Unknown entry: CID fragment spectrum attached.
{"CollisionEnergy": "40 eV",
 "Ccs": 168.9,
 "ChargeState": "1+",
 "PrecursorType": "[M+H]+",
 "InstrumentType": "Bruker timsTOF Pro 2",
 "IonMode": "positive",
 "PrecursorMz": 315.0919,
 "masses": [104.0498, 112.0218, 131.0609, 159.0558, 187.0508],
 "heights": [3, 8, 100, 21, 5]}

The [M+H]+ assignment implies a neutral mass of 315.0919 - 1.0073 = 314.0846 Da.
Within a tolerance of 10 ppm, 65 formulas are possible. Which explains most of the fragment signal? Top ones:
C15H14N4O2S +2.8 ppm, 100%
C12H13ClF2N6 -3.8 ppm, 100%
C7H10F4N8O2 -5.3 ppm, 100%
C12H13ClF2N6 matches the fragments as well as C15H14N4O2S; still, the formula is C15H14N4O2S (+2.8 ppm, RDBE 11).
Diagnostic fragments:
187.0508 C10H7N2O2+, loss of C5H8N2S
159.0558 C9H7N2O+, loss of C6H8N2OS
131.0609 C8H7N2+, loss of C7H8N2O2S
112.0218 C5H6NS+, loss of C10H9N3O2
Everything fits N-[(5-methyl-1,3-thiazol-2-yl)methyl]-2-(2-oxo-1,2-dihydroquinoxalin-1-yl)acetamide, C15H14N4O2S, SMILES c1(C)cnc(CNC(=O)Cn2c(=O)cnc3ccccc32)s1.
